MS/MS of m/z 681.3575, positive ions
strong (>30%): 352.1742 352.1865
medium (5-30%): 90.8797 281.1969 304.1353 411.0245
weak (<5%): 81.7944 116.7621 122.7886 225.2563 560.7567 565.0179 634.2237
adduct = [2M+Na]+
formula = C17H23N5O2
precursor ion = C34H46N10NaO4+
fragments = 352.1742 C17H23N5NaO2+
instrument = Bruker timsTOF Pro 2
collision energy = 60 eV
ccs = 256.8
